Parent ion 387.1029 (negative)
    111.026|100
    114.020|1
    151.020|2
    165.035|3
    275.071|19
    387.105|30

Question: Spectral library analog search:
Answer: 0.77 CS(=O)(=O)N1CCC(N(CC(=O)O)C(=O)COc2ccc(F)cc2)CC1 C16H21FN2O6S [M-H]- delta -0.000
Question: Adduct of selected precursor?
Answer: [M-H]-
Question: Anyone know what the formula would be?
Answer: C16H21FN2O6S
Question: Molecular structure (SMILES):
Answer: O(CC(=O)N(CC(=O)O)C1CCN(S(C)(=O)=O)CC1)c1ccccc1F
Question: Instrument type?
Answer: Bruker timsTOF Pro 2
Question: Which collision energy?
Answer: 20 eV
Question: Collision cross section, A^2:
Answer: 185.2
